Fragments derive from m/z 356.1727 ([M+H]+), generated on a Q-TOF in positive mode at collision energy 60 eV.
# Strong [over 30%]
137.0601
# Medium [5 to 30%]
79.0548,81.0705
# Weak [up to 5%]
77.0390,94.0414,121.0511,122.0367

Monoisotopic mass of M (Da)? 355.1644. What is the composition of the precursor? C18H22N5O3+. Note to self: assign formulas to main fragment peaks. 137.0601 C8H9O2+; 81.0705 C6H9+; 79.0548 C6H7+. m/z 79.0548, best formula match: C6H7+. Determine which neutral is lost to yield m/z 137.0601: C10H13N5O. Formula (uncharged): C18H21N5O3. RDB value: 11. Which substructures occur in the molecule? amide, methoxy, pyrrolidine, furan. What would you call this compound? (2S,4R)-1-(5-ethyl-4-methylfuran-2-carbonyl)-4-methoxy-2-{[1,2,4]triazolo[4,3-a]pyrazin-3-yl}pyrrolidine. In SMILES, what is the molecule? COC1CC(c2nnc3cnccn23)N(C(=O)c2cc(C)c(CC)o2)C1.
